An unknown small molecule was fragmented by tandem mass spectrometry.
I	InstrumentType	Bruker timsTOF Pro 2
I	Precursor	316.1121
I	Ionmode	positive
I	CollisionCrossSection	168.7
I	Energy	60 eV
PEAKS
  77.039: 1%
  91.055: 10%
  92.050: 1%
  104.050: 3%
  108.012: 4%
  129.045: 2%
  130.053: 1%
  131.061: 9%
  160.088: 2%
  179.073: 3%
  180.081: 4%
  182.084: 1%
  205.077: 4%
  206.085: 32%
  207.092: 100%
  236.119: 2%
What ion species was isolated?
[M+H]+
Monoisotopic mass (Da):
315.1041
Composition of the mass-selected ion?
C16H18N3O2S+
What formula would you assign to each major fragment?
207.092 C14H11N2+, 206.085 C14H10N2+, 91.055 C7H7+
What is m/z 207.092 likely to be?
C14H11N2+
Key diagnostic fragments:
91.055 = benzyl/tropylium
MolecularFormula:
C16H17N3O2S
Contained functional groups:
sulfonamide; benzene ring; imidazole
SMILES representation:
CN(C)S(=O)(=O)n1c(Cc2ccccc2)nc2ccccc21
